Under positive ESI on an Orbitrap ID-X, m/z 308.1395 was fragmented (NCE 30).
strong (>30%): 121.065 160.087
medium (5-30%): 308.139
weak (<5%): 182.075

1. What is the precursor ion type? [M+H]+
2. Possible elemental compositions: C18H17N3O2 (+0.5 ppm), C8H15F2N9O2 (+1.8 ppm), C10H21N5O4S (+2.6 ppm), C13H17F4N3O (+4.7 ppm), C16H22NO3P (-4.9 ppm); 17 CHNOPSFCl formulas within 5 ppm
3. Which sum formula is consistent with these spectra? C18H17N3O2
4. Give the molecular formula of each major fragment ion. 160.087 C9H10N3+, 121.065 C8H9O+
5. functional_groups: amide; methoxy; benzene ring; pyrazole
6. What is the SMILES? COc1cccc(CC(=O)Nc2ccc(-c3ccn[nH]3)cc2)c1
7. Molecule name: 2-(3-methoxyphenyl)-N-[4-(1H-pyrazol-3-yl)phenyl]acetamide
